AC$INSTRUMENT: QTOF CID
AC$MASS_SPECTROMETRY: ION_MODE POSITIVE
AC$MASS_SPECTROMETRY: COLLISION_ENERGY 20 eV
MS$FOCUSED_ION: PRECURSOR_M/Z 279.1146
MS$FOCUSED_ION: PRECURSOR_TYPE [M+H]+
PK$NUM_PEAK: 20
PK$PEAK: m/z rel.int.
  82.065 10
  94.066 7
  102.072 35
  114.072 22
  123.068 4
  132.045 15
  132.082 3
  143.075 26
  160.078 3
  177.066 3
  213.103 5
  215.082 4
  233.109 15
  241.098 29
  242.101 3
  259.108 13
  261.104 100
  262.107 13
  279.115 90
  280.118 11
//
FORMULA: C14H15FN2O3
GROUPS: amide; alcohol; nitrile; benzene ring; pyrrolidine
SMILES: N#Cc1ccccc1OCC(=O)N1CC(F)CC1CO
